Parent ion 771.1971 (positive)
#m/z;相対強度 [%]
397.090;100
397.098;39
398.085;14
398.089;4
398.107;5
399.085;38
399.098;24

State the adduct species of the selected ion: [2M+Na]+. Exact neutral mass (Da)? 374.1033. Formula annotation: C19H19ClN2O4. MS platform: Bruker timsTOF Pro 2. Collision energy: 20 eV.
